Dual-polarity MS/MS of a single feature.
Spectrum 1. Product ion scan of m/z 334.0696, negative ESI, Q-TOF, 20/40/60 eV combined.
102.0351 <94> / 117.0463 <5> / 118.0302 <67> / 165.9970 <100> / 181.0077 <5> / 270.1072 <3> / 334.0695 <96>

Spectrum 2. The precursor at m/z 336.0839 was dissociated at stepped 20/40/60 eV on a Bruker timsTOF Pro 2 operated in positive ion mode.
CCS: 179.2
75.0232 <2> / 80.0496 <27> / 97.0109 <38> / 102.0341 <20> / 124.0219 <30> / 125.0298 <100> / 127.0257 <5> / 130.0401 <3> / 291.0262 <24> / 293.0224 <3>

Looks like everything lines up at 335.0769 from 334.0696 as [M-H]-, 335.0766 from 336.0839 as [M+H]+ neutral.
Composition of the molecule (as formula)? C15H17N3O2S2
MS2 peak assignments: from the [M+H]+ precursor, 291.0262 C13H11N2O2S2+, 125.0298 C6H7NS+, 124.0219 C6H6NS+, 102.0341 C7H4N+, 97.0109 C5H5S+
What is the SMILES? CN(C)C(CNS(=O)(=O)c1ccc(C#N)cc1)c1cccs1
